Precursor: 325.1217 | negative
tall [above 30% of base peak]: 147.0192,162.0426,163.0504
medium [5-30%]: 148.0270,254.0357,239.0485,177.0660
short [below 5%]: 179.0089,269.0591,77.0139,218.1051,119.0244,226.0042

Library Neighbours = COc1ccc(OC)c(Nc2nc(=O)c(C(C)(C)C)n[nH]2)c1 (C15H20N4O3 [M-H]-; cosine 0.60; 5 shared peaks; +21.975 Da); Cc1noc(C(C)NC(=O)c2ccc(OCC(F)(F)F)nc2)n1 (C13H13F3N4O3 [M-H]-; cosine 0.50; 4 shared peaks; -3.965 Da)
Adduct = [M-H]-
Candidate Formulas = C9H23N6O3PS (-0.1 ppm), C14H24ClFO5 (-2.0 ppm), C14H25F2O2PS (+2.7 ppm), C15H22N2O4S (-3.2 ppm); 27 CHNOPSFCl formulas within 5 ppm
Formula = C15H22N2O4S
Precursor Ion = C15H21N2O4S-
Groups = lactam; aniline nitrogen; sulfonamide; benzene ring
Smiles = CC(C)S(=O)(=O)Nc1ccc2c(c1)OCC(C)(C)C(=O)N2C
Instrument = Orbitrap ID-X
Collision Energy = NCE 60%
